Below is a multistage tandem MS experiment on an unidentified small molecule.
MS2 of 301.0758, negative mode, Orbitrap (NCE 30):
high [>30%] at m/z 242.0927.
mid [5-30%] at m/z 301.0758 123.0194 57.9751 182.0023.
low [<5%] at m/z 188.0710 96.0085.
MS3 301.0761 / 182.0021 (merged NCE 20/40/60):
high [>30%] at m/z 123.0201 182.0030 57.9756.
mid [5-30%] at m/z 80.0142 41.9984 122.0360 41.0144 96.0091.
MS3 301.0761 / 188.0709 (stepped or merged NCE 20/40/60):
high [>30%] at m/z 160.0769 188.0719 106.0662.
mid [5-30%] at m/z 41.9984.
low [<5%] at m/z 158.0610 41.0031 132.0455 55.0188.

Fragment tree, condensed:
C14H13N4O2S-, minus C8H9N gives C6H4N3O2S-
C14H13N4O2S-, minus C3H3N3S gives C11H10NO2-
1. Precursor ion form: [M-H]-
2. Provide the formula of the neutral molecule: C14H14N4O2S
3. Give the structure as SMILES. Cc1ccc(N2CC(C(=O)Nc3nncs3)CC2=O)cc1
